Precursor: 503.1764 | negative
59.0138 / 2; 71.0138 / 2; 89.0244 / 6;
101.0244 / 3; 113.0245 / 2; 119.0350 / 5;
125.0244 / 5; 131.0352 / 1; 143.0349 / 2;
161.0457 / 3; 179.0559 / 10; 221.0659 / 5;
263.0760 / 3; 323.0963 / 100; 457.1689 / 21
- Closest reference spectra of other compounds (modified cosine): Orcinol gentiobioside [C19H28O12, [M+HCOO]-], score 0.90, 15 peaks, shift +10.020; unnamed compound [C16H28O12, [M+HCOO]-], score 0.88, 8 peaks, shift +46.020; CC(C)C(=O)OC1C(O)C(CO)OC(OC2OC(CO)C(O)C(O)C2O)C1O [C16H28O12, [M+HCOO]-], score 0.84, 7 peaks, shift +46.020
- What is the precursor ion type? [M+HCOO]-
- What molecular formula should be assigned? C21H30O11
- Main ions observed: 221.0659 C8H13O7-, 179.0559 C6H11O6-, 125.0244 C6H5O3-, 119.0350 C4H7O4-, 89.0244 C3H5O3-
- Which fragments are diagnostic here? 113.0245 = hexuronic-acid or hexose ring fragment; 59.0138 = acetate or sugar cross-ring ion
- Propose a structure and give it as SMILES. C=CCc1ccc(OC2OC(COC3OC(CO)C(O)C(O)C3O)C(O)C(O)C2O)cc1
- Instrument: Orbitrap ID-X
- Collision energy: NCE 15%
